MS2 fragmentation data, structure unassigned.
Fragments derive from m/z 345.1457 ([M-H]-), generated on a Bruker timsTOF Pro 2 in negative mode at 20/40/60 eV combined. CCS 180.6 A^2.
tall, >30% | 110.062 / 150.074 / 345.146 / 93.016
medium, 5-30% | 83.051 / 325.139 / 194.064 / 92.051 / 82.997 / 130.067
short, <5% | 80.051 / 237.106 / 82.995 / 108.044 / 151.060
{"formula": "C16H24F2N2O2S", "smiles": "CC(C)CC(NC(=O)N1CCOC(C)(C(F)F)C1)c1cccs1"}
